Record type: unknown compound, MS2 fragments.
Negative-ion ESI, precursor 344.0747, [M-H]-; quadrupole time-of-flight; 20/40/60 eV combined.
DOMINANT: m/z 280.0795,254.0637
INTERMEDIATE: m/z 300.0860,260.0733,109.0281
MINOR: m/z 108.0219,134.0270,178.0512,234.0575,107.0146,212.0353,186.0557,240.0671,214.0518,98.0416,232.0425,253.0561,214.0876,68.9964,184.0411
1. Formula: C15H14F3NO5
2. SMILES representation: O=C(c1ccc2c(c1)OCCO2)N1CCC(C(=O)O)(C(F)(F)F)C1
